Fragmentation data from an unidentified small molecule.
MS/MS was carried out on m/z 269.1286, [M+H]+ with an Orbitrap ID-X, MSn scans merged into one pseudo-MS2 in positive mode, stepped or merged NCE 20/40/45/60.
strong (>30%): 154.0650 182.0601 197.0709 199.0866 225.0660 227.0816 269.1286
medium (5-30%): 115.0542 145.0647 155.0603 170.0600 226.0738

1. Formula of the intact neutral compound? C16H16N2O2
2. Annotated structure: CC(C)Oc1ccccc1-c1cnc2c(c1)CC(=O)N2
